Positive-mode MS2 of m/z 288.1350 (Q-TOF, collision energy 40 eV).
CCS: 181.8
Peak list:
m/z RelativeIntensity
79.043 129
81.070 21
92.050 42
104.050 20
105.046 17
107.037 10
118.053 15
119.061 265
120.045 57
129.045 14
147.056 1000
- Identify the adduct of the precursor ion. [M+H]+
- Neutral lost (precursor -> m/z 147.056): C7H11NO2
- Predicted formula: C15H17N3O3
- Index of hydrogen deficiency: 9
- SMILES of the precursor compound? O=C(NC1CCCCC1O)c1cc(-c2ccncc2)on1
